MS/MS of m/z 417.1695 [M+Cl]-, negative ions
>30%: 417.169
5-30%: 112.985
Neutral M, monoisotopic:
382.2005
Candidate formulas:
C21H26N4O3 (-1.0 ppm), C16H29F3N4OS (-3.4 ppm), C18H27FN4O4 (-4.0 ppm); 30 CHNOPSFCl formulas within 5 ppm
Which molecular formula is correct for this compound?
C21H26N4O3
Instrument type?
Orbitrap ID-X
Energy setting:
NCE 15/20/60 merged
